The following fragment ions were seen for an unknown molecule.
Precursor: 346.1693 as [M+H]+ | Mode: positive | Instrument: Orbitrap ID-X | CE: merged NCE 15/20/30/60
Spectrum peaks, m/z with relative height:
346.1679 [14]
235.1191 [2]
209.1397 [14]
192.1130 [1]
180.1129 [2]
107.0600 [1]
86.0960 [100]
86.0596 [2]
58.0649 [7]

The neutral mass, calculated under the [M+H]+ assumption, is 346.1693 - 1.0073 = 345.1620 Da.
23 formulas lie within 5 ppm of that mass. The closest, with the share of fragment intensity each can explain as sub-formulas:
C17H23N5OS -0.9 ppm, 98%
C14H21F2N5O3 +2.3 ppm, 100%
C14H24FN5O2S -4.2 ppm, 100%
C9H22ClF2N9O +4.7 ppm, 98%
Spectrum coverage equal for C17H23N5OS and C14H21F2N5O3. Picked C17H23N5OS, -0.9 ppm, RDBE 9.
Explained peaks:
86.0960 C5H12N+, loss of C12H12N4OS
58.0649 C3H8N+, loss of C14H16N4OS
Everything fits CCC(Oc1ccccc1)c1nn2c(CN(CC)CC)nnc2s1, a C17H23N5OS molecule.
